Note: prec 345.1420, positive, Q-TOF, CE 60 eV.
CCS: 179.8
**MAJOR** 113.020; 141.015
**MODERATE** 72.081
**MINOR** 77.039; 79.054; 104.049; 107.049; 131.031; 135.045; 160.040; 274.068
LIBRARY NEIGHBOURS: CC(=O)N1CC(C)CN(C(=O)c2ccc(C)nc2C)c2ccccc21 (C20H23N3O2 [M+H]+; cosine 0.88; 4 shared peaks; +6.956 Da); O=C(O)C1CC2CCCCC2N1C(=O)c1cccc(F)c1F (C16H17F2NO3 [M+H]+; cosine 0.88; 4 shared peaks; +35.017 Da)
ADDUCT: [M+H]+
FORMULA: C19H18F2N2O2
FRAGMENTS: 141.015 C7H3F2O+, 113.020 C6H3F2+, 77.039 C6H5+, 72.081 C4H10N+
DIAGNOSTIC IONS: 77.039 = phenyl
RDBE: 11
SMILES: c1(C)cccc(NC(=O)c2cc(F)cc(F)c2)c1C(=O)N1CCCC1
